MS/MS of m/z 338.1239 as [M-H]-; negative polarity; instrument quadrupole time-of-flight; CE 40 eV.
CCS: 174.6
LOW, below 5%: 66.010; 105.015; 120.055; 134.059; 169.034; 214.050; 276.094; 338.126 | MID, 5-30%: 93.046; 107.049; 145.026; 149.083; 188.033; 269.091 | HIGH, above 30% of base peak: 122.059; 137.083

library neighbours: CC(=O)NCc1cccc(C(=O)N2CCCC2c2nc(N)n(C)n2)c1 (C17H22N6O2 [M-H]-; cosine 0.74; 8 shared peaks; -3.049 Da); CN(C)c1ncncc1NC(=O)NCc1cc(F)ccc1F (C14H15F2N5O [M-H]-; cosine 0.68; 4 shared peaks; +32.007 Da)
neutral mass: 339.1307
formula: C15H16F3N5O
precursor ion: C15H15F3N5O-
smiles: Cn1nc(C2CCCN2C(=O)c2ccc(F)c(C(F)F)c2)nc1N
